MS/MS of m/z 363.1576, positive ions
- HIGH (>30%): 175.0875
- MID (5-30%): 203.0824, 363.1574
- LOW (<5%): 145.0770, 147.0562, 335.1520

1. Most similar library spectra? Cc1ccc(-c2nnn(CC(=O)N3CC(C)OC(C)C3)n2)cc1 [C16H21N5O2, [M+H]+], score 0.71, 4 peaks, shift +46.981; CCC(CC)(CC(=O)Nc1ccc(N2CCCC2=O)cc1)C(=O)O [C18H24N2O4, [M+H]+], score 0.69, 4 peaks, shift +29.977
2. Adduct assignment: [M+H]+
3. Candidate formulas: C18H22F4O3 (-0.5 ppm), C16H27FN2O2S2 (+1.5 ppm), C13H28F2N2O3S2 (-1.7 ppm), C19H18N6O2 (+3.3 ppm), C11H22N8O4S (+5.1 ppm); 91 CHNOPSFCl formulas within 10 ppm
4. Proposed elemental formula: C19H18N6O2
5. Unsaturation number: 14
6. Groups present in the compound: amide; benzene ring; imidazole
7. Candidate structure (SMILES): CCn1c(=O)n(CC(=O)Nc2cccc(-n3ccnn3)c2)c2ccccc21
8. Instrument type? Bruker timsTOF Pro 2
9. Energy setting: 20 eV
10. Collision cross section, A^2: 197.6
